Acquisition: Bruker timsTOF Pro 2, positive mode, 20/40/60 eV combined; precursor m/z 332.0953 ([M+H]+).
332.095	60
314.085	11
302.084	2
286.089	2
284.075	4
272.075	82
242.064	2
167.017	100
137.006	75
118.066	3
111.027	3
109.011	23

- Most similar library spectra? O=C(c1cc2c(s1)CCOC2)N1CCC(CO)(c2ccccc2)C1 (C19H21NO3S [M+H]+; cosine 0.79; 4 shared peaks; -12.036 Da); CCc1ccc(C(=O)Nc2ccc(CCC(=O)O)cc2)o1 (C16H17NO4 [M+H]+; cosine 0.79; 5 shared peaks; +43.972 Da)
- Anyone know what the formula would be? C17H17NO4S
- Main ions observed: 272.075 C15H14NO2S+, 167.017 C8H7O2S+, 137.006 C7H5OS+
- Write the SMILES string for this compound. O=C(O)CCc1ccc(NC(=O)c2cc3c(s2)CCOC3)cc1
